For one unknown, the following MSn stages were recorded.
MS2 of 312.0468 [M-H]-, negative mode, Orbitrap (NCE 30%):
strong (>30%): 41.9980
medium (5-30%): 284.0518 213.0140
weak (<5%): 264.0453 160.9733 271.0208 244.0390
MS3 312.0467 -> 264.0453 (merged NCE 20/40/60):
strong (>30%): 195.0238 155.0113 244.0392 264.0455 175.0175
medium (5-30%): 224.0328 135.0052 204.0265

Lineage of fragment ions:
C12H8F6NO2- -(CHFO)-> C11H7F5NO-
Formula: C12H9F6NO2
Smiles: CC1NC(=O)OC1c1cc(C(F)(F)F)cc(C(F)(F)F)c1
